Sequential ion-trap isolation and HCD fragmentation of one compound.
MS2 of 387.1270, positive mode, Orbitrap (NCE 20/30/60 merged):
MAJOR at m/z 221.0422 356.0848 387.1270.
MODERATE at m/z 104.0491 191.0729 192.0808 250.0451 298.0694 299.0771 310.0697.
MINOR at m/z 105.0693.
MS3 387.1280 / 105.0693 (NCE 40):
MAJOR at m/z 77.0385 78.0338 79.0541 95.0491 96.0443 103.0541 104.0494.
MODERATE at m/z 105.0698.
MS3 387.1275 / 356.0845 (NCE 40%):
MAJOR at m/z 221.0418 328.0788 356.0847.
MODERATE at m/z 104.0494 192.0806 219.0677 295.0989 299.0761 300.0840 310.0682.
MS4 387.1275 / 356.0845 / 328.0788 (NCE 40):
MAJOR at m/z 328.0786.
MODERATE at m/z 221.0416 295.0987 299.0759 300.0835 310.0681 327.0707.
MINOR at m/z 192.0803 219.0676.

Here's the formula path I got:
C22H19N4OS+, minus CH5N gives C21H14N3OS+, minus N2 gives C21H14NOS+
1. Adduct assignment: [M+H]+
2. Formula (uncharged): C22H18N4OS
3. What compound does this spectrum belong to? Axitinib
4. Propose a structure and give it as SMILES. CNC(=O)c1ccccc1Sc1ccc2c(C=Cc3ccccn3)n[nH]c2c1
